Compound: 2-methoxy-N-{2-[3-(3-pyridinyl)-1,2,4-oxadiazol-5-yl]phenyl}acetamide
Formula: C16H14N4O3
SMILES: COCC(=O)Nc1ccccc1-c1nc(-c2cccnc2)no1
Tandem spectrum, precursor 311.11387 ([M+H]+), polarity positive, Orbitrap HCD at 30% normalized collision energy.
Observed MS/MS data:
45.03331; 0.17 "C2H5O+" | 55.01764; 0.25 "C3H3O+" | 132.04405; 1.00 "C8H6NO+" | 150.05456; 0.24 "C8H8NO2+" | 251.09300; 0.13 "C14H11N4O+" | 311.11160; 0.12
